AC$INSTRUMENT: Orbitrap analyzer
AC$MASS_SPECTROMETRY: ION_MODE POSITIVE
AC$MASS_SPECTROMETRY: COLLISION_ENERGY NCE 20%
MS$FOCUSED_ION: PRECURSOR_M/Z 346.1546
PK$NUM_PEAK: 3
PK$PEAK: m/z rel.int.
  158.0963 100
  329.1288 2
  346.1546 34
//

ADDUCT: [M+H]+
CANDIDATE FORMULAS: C21H19N3O2 (-1.2 ppm), C10H24FN5O5S (-2.6 ppm), C16H19F4N3O (+2.6 ppm), C15H30Cl2FNS (+3.8 ppm), C18H20FN3O3 (-4.5 ppm); 30 CHNOPSFCl formulas within 5 ppm
FORMULA: C21H19N3O2
SMILES: Cn1cc(CCNC(=O)c2cc(=O)[nH]c3ccccc23)c2ccccc21
